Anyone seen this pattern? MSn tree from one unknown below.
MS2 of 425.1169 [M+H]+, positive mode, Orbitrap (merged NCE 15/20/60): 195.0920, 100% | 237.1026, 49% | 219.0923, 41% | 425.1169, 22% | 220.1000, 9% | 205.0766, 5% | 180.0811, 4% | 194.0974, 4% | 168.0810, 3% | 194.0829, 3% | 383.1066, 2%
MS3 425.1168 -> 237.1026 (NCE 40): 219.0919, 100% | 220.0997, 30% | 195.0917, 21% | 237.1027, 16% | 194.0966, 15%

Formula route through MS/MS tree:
C22H21N2O5S+ -(C7H8O4S)-> C15H13N2O+
1. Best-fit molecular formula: C22H20N2O5S
2. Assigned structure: c1(S(=O)(=O)N(C(C)=O)c2ccccc2C=Cc2cc[n+]([O-])cc2)ccc(OC)cc1
